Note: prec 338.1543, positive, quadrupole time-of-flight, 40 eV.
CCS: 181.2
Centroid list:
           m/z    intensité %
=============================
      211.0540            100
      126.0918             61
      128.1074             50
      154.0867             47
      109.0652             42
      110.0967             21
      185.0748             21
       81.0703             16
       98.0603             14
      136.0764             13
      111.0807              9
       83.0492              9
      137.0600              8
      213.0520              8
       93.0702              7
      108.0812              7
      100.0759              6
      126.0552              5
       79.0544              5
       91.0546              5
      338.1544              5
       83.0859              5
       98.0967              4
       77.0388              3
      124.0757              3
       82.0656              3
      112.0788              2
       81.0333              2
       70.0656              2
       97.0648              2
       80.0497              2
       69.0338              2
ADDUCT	[M+H]+
NEUTRAL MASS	337.1460
FORMULA	C16H23N3O3S
RDBE	7
GROUPS	urea; pyrrolidine; thiazole
SMILES	O=C(Nc1ncc(C2CCOCC2)s1)N1CCCC12CCOC2
NAME	N-[5-(oxan-4-yl)-1,3-thiazol-2-yl]-7-oxa-1-azaspiro[4.4]nonane-1-carboxamide
